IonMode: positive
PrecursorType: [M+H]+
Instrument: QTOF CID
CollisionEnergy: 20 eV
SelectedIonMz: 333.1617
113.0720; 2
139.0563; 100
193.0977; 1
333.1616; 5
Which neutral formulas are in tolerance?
C18H21FN2O3 (+2.4 ppm), C15H25FN2O3S (-7.7 ppm), C11H26F2N4OS2 (+8.5 ppm), C13H19F3N6O (-8.5 ppm); 54 CHNOPSFCl formulas within 10 ppm
Molecular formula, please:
C18H21FN2O3
Formula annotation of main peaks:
139.0563 C8H8FO+
Suggested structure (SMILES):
COc1ccc(CN2CCN(C(=O)c3occc3C)CC2)cc1F
Common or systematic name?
1-[(3-fluoro-4-methoxyphenyl)methyl]-4-(3-methylfuran-2-carbonyl)piperazine
